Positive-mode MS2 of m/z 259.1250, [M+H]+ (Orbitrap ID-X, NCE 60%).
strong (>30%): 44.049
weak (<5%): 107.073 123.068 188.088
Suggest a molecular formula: C12H16F2N2O2. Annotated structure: Cc1ccc(NC(=O)C(C)N)cc1OCC(F)F.
